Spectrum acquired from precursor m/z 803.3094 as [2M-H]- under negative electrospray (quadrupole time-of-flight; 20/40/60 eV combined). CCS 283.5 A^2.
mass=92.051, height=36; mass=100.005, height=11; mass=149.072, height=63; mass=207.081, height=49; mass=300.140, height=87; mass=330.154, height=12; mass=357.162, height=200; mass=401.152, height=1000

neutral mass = 402.1580
formula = C24H22N2O4
fragments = 401.152 C24H21N2O4-; 357.162 C23H21N2O2-; 300.140 C21H18NO-; 207.081 C15H11O-; 149.072 C8H9N2O-; 92.051 C6H6N-
groups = carboxylic acid; amide; benzene ring
smiles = c1cc(C(=O)NCC(=O)O)ccc1NC(=O)c1ccccc1CCc1ccccc1
